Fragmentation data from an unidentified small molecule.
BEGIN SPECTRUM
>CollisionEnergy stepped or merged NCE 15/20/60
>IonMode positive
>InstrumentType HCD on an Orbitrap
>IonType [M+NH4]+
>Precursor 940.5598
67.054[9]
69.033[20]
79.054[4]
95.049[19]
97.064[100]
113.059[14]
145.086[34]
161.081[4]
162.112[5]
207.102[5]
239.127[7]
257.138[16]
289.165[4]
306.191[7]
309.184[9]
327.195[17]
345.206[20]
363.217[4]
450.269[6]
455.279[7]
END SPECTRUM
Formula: C49H78O16
Smiles: COC1CC(OC2C(C)OC(OC3C(C)OC(OC4CCC5(C)C(=CCC6(O)C5CC(OC(=O)C=C(C)C(C)C)C5(C)C(O)(C(C)=O)CCC65O)C4)CC3OC)CC2OC)OC(C)C1O
Name: Qingyangshengenin B
Main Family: Apocynaceae
